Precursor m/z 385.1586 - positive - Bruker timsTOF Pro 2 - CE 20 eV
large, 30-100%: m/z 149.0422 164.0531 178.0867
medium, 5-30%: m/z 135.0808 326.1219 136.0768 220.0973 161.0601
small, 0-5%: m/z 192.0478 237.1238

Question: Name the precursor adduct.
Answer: [M+H]+
Question: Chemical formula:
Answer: C21H24N2O3S
Question: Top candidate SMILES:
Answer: COc1ccc(C(CC(=O)NC2CCSc3ccccc32)NC(C)=O)cc1
